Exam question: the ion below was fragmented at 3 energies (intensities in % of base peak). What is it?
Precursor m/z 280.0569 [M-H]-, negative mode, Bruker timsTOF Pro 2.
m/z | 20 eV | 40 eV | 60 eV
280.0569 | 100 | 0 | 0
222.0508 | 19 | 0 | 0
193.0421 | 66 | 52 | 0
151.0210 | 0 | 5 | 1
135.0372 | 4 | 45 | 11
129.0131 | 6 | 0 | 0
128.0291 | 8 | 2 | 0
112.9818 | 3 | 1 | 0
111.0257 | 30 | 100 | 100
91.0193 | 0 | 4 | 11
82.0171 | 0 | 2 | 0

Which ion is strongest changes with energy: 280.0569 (C12H11FN3O2S-) at the low end, 111.0257 (C6H4FO-) at the high end.
formula: C12H12FN3O2S
smiles: CCc1nnc(NC(=O)COc2ccc(F)cc2)s1
